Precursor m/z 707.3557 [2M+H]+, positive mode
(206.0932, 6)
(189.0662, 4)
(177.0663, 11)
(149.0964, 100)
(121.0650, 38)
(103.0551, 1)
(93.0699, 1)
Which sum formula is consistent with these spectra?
C20H23N3O3
Give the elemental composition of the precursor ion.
C40H47N6O6+
Can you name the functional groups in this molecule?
methoxy; secondary amine; benzene ring
Give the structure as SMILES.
CCOc1ccc(C(C)NCc2nnc(-c3ccc(OC)cc3)o2)cc1
Instrument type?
Bruker timsTOF Pro 2
Energy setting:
60 eV
Collision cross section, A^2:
273.5
